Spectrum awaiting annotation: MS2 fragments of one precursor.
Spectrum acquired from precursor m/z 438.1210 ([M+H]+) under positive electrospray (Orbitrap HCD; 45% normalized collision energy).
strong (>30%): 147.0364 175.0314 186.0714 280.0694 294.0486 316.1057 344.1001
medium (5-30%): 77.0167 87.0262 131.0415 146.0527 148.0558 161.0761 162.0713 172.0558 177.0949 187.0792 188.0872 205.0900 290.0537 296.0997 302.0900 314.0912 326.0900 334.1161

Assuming [M+H]+, subtracting the adduct gives 438.1210 - 1.0073 = 437.1137 Da for the neutral.
123 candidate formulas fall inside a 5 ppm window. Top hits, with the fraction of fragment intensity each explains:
C20H22F2N3O2PS -0.3 ppm, 100%
C10H20F4N9O2PS +0.6 ppm, 99%
C21H22ClF2N3OS -0.7 ppm, 100%
C19H18F3N5O2S +0.9 ppm, 100%
C12H26F2N5O4PS2 +1.2 ppm, 96%
Candidate C19H18F3N5O2S preferred (+0.9 ppm, RDBE 12); candidates such as C20H22F2N3O2PS achieve the same coverage only with more heteroatom kinds.
Which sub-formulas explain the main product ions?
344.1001 C18H13F3N3O+, loss of CH6N2OS
334.1161 C17H15F3N3O+, loss of C2H4N2OS
316.1057 C17H13F3N3+, loss of C2H6N2O2S
302.0900 C16H11F3N3+, loss of C3H8N2O2S
280.0694 C13H9F3N3O+, loss of C6H10N2OS
186.0714 C12H9FN+, loss of C7H10F2N4O2S
161.0761 C11H10F+, loss of C8H9F2N5O2S
131.0415 C5H5F2N2+, loss of C14H14FN3O2S
77.0167 CH5N2S+, loss of C18H14F3N3O2
Structure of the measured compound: Elenbecestat, C19H18F3N5O2S, C(=O)(Nc1ccc(F)c(C23COC(C)C2CSC(N)=N3)c1)c1cnc(C(F)F)cn1.
